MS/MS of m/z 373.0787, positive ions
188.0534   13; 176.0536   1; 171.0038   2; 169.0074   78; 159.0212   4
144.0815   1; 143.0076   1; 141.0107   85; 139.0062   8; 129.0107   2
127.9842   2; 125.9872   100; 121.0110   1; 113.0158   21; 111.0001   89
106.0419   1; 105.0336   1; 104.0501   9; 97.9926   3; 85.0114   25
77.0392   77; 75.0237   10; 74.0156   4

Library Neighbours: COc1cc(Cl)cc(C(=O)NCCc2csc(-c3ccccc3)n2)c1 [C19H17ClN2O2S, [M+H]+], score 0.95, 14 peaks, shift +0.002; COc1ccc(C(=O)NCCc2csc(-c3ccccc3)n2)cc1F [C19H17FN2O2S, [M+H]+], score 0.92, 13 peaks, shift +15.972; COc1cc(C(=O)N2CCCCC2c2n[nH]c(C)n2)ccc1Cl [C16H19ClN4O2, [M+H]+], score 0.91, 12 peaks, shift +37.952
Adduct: [M+H]+
Candidate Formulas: C15H15F6O2P (+0.1 ppm), C8H16F4N4O6S (-3.3 ppm), C20H15F2O3P (-3.4 ppm), C19H17ClN2O2S (+4.0 ppm); 172 CHNOPSFCl formulas within 10 ppm
Formula: C19H17ClN2O2S
Precursor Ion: C19H18ClN2O2S+
Fragments: 141.0107 C7H6ClO+, 125.9872 C6H3ClO+, 111.0001 C6H4Cl+
Diagnostic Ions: 77.0392 = phenyl
Smiles: COc1cc(C(=O)NCCc2csc(-c3ccccc3)n2)ccc1Cl
Name: 4-chloro-3-methoxy-N-[2-(2-phenyl-1,3-thiazol-4-yl)ethyl]benzamide
Instrument: Bruker timsTOF Pro 2
Collision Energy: 60 eV
Ccs: 189.7
